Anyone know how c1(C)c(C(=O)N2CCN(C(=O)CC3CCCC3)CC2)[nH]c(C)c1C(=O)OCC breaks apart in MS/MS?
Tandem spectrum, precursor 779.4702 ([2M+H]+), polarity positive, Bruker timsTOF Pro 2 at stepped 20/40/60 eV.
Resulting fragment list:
tall (>30%): [390.239, 194.081]
medium (5-30%): [280.166, 197.166, 113.071, 87.091]
